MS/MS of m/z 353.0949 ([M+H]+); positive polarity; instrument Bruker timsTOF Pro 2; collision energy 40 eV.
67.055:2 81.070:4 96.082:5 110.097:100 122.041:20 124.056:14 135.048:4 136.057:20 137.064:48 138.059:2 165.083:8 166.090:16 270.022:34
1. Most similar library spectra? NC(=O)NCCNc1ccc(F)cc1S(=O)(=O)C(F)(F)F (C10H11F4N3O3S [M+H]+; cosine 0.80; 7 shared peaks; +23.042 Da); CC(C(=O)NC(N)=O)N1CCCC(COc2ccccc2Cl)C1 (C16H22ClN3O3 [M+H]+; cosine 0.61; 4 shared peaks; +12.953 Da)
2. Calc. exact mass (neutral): 352.0869
3. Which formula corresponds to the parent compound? C14H16F4N2O2S
4. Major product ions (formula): 270.022 C9H8F4NO2S+; 124.056 C7H7FN+; 110.097 C7H12N+
5. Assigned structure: O=S(=O)(c1cc(F)ccc1NCCN1CC=CCC1)C(F)(F)F
